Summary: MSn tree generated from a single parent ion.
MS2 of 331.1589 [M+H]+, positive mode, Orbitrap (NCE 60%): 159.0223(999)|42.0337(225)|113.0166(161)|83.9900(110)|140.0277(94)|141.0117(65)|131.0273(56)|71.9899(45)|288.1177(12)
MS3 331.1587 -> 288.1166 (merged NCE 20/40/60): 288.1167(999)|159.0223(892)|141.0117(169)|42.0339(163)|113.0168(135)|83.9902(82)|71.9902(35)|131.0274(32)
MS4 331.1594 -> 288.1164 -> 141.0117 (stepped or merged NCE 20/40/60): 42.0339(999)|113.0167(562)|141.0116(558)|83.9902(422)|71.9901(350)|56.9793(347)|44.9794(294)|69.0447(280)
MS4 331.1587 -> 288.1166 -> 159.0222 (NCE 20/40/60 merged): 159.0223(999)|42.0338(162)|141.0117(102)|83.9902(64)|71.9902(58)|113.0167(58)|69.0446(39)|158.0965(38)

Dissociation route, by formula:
C17H23N4OS+ -(C2H5N)-> C15H18N3OS+ -(C10H13N)-> C5H5N2OS+
Formula	C17H22N4OS
Smiles	CNc1nc(C(=O)N2CCN(c3cccc(C)c3C)CC2)cs1
